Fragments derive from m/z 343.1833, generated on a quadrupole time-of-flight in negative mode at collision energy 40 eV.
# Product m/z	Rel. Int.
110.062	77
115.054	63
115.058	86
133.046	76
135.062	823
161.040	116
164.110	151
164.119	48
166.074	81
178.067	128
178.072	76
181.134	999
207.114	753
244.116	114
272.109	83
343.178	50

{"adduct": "[M-H]-", "formula": "C20H25FN2O2", "smiles": "O=C(NC1(C(=O)NCC2CC2)CCCC1)C1CC1c1cccc(F)c1"}
